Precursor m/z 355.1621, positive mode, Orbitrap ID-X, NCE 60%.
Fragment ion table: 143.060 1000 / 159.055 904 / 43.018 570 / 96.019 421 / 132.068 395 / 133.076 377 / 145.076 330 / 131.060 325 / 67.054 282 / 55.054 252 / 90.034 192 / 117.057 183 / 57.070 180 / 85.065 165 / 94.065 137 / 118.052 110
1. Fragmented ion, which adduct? [M+H]+
2. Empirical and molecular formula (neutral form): C16H18N8O2
3. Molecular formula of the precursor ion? C16H19N8O2+
4. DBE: 12
5. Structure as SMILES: Cn1nnnc1-c1cccc(NC(=O)c2cn(CC3(C)COC3)nn2)c1
